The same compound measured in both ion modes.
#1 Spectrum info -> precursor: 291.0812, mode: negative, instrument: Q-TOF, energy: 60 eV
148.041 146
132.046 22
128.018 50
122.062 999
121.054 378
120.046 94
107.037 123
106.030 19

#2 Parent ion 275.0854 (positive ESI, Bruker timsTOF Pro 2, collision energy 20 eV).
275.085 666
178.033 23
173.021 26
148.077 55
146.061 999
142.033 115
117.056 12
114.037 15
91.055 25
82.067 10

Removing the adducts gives 292.0885 from 291.0812 as [M-H]-; 292.0887 from 275.0854 as [M+H-H2O]+.
{"formula": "C14H16N2O3S", "fragments": "from the [M+H-H2O]+ precursor, 148.077 C9H10NO+; 146.061 C9H8NO+; 142.033 C6H8NOS+", "smiles": "Cc1cccc(O)c1NC(=O)Cn1c(C)c(C)sc1=O"}
